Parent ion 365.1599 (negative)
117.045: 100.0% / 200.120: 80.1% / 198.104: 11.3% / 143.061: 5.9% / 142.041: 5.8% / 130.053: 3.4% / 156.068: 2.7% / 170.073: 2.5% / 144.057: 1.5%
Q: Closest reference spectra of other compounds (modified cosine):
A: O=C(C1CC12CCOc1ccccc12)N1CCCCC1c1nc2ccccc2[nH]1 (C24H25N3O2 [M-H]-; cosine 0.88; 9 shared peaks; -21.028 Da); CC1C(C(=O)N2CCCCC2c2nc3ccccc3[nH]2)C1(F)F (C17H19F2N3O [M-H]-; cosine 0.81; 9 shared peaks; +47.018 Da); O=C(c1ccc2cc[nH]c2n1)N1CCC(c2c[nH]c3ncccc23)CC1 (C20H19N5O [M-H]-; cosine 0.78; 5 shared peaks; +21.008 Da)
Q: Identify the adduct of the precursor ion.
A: [M-H]-
Q: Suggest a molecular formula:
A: C18H21F3N4O
Q: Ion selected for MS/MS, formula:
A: C18H20F3N4O-
Q: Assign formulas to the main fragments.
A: 200.120 C12H14N3-; 143.061 C9H7N2-; 117.045 C7H5N2-
Q: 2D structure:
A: O=C(NC1CC(C(F)(F)F)C1)N1CCCCC1c1nc2ccccc2[nH]1
Q: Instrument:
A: Bruker timsTOF Pro 2
Q: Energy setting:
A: 60 eV
Q: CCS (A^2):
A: 184.1
